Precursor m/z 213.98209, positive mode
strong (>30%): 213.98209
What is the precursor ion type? [M+H]+. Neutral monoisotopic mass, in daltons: 212.9748. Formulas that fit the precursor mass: C9H5Cl2NO (0.0 ppm), C4H2ClF2N3O3 (-2.2 ppm), C7HClFN3O2 (+3.2 ppm); 6 CHNOPSFCl formulas within 5 ppm. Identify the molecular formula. C9H5Cl2NO. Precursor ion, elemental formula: C9H6Cl2NO+. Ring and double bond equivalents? 7. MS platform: Orbitrap ID-X. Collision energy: NCE 20%.
